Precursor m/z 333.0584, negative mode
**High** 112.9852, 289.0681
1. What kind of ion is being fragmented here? [M-H]-
2. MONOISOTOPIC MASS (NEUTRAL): 334.0657
3. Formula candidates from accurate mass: C12H18N2O5S2 (-0.1 ppm), C13H17ClFN2O3P (+2.2 ppm), C9H16F2N2O7S (+3.1 ppm); 48 CHNOPSFCl formulas within 5 ppm
4. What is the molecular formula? C12H18N2O5S2
5. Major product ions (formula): 289.0681 C11H17N2O3S2-
6. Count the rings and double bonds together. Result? 5
7. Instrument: Orbitrap ID-X
8. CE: NCE 30
